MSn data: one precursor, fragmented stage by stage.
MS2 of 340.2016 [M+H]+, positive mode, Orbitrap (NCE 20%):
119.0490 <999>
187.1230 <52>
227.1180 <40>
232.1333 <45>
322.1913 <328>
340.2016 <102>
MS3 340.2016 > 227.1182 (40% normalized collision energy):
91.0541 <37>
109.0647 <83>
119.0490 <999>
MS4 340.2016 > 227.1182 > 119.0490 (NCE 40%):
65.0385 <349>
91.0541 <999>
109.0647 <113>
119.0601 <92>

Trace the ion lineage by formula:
C20H26N3O2+ -(C6H11NO)-> C14H15N2O+ -(C6H8N2)-> C8H7O+
FORMULA	C20H25N3O2
CLASS	Benzenoids > Benzene and substituted derivatives > Anilides
SMILES	Cc1ccc(C(=O)NCCCCCC(=O)Nc2ccccc2N)cc1
